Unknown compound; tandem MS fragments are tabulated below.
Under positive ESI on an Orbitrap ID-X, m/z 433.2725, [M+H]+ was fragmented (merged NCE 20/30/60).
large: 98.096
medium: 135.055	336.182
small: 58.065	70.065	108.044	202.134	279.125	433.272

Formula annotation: C25H32N6O
Structure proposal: CN1CCN(c2ccc(-n3cc(-c4ccncc4OCC4CCNCC4)cn3)cc2)CC1
Which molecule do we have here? MELK-8a
